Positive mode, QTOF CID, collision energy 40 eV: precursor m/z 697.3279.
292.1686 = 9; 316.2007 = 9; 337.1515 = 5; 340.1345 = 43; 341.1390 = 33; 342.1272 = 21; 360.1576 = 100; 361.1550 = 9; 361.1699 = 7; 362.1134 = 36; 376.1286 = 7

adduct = [2M+Na]+
formula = C21H23NO3
rdbe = 11
smiles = c1cccc(C(CC)(CNC(=O)C2Cc3ccccc3C2)C(=O)O)c1
